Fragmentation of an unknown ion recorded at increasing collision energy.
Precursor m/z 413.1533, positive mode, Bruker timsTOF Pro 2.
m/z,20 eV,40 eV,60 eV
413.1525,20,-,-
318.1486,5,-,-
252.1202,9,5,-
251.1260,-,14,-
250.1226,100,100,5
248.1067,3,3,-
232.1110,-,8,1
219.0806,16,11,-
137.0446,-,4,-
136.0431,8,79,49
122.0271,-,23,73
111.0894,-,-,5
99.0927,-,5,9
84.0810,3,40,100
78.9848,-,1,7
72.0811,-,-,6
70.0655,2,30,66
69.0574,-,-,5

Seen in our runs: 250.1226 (C9H20N3O3S+) tops the low-energy scan, 84.0810 (C5H10N+) tops the high-energy scan.
- Fragmented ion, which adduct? [M+H]+
- Fragmentation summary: 250.1226 C9H20N3O3S+, 219.0806 C8H15N2O3S+, 136.0431 C4H10NO2S+, 122.0271 C3H8NO2S+, 84.0810 C5H10N+, 70.0655 C4H8N+
- what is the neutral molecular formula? C14H28N4O6S2
- Connectivity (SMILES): CS(=O)(=O)NC(C)C(=O)NC1CC(N(C)C(=O)C(C)(C)NS(C)(=O)=O)C1
